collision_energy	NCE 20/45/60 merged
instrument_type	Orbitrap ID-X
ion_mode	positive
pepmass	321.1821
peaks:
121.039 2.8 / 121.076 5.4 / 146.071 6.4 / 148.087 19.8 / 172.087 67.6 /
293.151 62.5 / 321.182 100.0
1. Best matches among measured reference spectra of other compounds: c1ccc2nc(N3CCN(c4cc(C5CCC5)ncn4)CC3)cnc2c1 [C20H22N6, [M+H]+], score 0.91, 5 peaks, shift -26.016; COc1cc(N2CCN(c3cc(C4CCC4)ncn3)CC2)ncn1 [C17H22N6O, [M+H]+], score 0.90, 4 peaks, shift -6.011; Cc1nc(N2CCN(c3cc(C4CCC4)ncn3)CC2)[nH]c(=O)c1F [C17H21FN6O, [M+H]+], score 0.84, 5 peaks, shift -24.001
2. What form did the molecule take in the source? [M+H]+
3. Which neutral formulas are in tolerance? C18H20N6 (-0.4 ppm), C15H29O5P (-1.4 ppm), C15H29FN2S2 (-2.5 ppm), C17H24N2O4 (+3.8 ppm); 14 CHNOPSFCl formulas within 5 ppm
4. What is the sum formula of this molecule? C18H20N6
5. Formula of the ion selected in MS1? C18H21N6+
6. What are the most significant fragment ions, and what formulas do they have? 293.151 C16H17N6+; 172.087 C10H10N3+; 148.087 C8H10N3+; 146.071 C8H8N3+; 121.076 C7H9N2+
7. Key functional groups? nitrile; pyridine; piperazine; pyrimidine
8. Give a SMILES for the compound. N#Cc1cccc(N2CCN(c3cc(C4CCC4)ncn3)CC2)n1
